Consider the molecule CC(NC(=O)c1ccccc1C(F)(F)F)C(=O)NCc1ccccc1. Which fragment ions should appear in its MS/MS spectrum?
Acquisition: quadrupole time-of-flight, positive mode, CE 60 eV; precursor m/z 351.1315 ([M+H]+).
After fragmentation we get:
91.0553:0.321
95.0301:0.024
145.0265:1.000
173.0215:0.844
